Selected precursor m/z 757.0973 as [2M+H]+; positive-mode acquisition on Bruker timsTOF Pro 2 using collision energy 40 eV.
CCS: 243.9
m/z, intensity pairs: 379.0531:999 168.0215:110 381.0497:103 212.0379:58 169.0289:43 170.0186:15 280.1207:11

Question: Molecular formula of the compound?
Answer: C17H15ClN2O4S
Question: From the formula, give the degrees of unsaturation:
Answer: 11
Question: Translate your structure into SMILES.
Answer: O=C1NCCc2ccc(S(=O)(=O)N3CCOc4ccc(Cl)cc43)cc21
